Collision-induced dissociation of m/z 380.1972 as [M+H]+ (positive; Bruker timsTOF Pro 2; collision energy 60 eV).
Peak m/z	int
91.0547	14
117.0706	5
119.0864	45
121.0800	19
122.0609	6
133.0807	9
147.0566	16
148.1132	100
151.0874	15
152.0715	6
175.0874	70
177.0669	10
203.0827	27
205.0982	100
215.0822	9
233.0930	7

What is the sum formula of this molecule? C22H25N3O3
Detected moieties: amide; lactam; benzene ring; pyridine
Inferred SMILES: Cc1cc(C)c(N2CC(C(=O)Nc3cnc4c(c3)COCC4)CC2=O)c(C)c1
